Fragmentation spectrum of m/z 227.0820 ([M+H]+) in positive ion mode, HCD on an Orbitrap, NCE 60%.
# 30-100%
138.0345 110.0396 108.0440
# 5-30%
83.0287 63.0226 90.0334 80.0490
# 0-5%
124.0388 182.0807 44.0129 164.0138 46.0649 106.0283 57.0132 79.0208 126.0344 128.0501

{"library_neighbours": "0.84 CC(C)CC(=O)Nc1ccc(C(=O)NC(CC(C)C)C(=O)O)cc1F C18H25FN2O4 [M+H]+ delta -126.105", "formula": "C10H11FN2O3", "groups": "carboxylic acid; urea; benzene ring; aryl fluoride", "smiles": "CCNC(=O)Nc1cccc(F)c1C(=O)O"}
